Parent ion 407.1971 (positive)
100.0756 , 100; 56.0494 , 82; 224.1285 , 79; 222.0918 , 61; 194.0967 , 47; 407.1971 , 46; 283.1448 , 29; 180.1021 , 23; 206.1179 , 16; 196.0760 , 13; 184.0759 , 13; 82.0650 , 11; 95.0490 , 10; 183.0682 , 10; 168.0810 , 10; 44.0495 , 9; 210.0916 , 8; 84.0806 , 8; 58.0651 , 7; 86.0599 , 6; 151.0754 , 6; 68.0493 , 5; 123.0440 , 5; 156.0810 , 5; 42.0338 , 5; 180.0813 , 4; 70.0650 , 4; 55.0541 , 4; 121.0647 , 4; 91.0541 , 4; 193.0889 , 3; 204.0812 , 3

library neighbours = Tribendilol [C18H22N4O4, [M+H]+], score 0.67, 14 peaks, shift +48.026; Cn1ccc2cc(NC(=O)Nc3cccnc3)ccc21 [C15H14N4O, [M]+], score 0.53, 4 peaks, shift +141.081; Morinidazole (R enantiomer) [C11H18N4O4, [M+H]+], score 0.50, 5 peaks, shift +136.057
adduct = [M+H]+
candidate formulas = C15H28FN6O4P (+1.1 ppm), C24H26N2O4 (+1.4 ppm), C22H31FN2S2 (-3.6 ppm), C18H28F2N2O6 (-4.2 ppm); 54 CHNOPSFCl formulas within 5 ppm
formula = C24H26N2O4
fragments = 224.1285 C12H18NO3+; 222.0918 C15H12NO+; 194.0967 C14H12N+; 100.0756 C5H10NO+; 56.0494 C3H6N+
smiles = COc1ccccc1OCCNCC(O)COc1cccc2[nH]c3ccccc3c12
name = carvedilol
instrument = Orbitrap ID-X
collision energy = NCE 20/30/60 merged
